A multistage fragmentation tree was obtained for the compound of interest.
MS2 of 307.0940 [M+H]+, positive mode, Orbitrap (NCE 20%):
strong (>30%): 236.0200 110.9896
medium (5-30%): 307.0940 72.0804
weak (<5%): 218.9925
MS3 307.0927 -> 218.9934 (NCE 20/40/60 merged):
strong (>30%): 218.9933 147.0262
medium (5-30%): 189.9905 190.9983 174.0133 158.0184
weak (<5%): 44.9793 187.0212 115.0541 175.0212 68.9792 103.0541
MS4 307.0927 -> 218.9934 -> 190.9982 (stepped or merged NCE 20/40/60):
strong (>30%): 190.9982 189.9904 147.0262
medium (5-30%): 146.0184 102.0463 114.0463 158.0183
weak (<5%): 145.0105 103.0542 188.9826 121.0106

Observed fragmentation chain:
C15H19N2OS2+ -(C4H12N2)-> C11H7OS2+ -(CO)-> C10H7S2+
formula	C15H18N2OS2
smiles	O=C(NCC(c1ccsc1)N1CCCC1)c1cccs1
